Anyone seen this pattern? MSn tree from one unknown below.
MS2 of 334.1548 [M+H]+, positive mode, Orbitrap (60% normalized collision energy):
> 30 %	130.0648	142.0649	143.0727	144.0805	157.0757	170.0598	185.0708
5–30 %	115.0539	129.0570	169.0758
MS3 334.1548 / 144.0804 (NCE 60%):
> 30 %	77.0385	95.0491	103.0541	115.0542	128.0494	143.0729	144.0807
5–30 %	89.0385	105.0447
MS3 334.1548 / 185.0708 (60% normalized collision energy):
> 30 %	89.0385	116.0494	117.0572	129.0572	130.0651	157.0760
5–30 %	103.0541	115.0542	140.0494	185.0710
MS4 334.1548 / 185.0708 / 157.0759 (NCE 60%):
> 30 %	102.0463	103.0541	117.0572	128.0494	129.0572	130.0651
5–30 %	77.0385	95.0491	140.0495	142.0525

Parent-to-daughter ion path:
C20H20N3O2+, minus C10H10N2O2 gives C10H10N+
C20H20N3O2+, minus C9H11NO gives C11H9N2O+, minus CO gives C10H9N2+
Formula	C20H19N3O2
Smiles	C(C)Oc1ccccc1C=NNC(=O)c1cc2ccccc2nc1C
